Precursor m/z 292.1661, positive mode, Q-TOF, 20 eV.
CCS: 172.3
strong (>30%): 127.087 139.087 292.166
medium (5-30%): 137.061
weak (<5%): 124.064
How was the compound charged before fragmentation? [M+H]+. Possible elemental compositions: C15H21N3O3 (+1.8 ppm), C14H26ClNO3 (-4.5 ppm), C10H22ClN7O (+4.8 ppm), C15H21F4N (-7.5 ppm); 14 CHNOPSFCl formulas within 10 ppm. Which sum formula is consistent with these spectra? C15H21N3O3. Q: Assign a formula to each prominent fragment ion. 139.087 C7H11N2O+, 137.061 C8H9O2+, 127.087 C6H11N2O+. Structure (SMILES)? COc1c(CNC(=O)c2occc2C(C)C)c(C)nn1C.
